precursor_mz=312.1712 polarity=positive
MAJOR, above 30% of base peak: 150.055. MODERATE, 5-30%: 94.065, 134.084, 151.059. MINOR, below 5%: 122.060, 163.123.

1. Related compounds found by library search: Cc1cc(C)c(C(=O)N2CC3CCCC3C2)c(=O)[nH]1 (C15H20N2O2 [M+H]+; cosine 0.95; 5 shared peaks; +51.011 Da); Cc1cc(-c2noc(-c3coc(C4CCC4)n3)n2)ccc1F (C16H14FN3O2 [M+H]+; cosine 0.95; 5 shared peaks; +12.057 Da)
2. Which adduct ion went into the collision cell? [M+H]+
3. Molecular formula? C18H21N3O2
4. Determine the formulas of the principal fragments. 150.055 C8H8NO2+, 134.084 C8H10N2+, 94.065 C6H8N+
5. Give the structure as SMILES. CCN1CCN(C(=O)c2c(C)cc(C)[nH]c2=O)c2ccccc21
6. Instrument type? Bruker timsTOF Pro 2
7. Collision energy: 40 eV
8. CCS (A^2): 168.7
